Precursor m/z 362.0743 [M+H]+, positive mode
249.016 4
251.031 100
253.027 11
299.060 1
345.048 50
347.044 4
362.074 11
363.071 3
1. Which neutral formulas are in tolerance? C15H15N5O2S2 (+0.8 ppm), C15H9F6N3O (+5.7 ppm), C13H6F3N9O (+6.3 ppm), C9H20ClN5O4S2 (+6.9 ppm), C15H12FN5O3S (+7.0 ppm); 126 CHNOPSFCl formulas within 10 ppm
2. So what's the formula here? C15H15N5O2S2
3. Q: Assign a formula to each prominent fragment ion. 345.048 C15H13N4O2S2+; 251.031 C11H11N2OS2+; 249.016 C11H9N2OS2+
4. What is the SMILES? NC(=O)c1cnn(CCc2nc3sc4c(c3c(=O)[nH]2)CCSC4)c1
5. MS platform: Bruker timsTOF Pro 2
6. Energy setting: 20 eV
7. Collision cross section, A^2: 185.1
